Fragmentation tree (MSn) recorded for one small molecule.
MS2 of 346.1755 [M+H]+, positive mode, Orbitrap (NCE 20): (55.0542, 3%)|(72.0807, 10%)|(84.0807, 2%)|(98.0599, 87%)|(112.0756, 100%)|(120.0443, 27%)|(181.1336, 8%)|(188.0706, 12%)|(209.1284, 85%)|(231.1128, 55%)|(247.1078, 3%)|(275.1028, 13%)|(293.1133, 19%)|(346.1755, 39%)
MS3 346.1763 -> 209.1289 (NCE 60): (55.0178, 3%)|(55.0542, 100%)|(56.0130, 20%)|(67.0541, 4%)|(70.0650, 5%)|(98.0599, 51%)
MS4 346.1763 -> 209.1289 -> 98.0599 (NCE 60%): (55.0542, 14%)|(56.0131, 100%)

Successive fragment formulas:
C18H24N3O4+ -(C7H7NO2)-> C11H17N2O2+ -(C6H9NO)-> C5H8NO+
What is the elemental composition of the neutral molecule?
C18H23N3O4
SMILES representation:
O=C(O)c1ccc(NC(=O)C2CCN(C(=O)N3CCCC3)CC2)cc1
